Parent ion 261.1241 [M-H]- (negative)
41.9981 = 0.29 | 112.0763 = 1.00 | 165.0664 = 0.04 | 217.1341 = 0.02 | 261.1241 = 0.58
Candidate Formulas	C12H20F2N2S (-0.6 ppm), C14H18N2O3 (-1.4 ppm), C9H19ClN6O (+1.9 ppm), C9H18F4N2O2 (+3.6 ppm), C7H18N8OS (-4.0 ppm); 7 CHNOPSFCl formulas within 5 ppm
Formula	C14H18N2O3
Diagnostic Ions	41.9981 = cyanate
Smiles	O=C(O)CC(NC(=O)C1CCCC1)c1ccccn1
Instrument	Orbitrap ID-X
Collision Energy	stepped or merged NCE 20/30/45/60
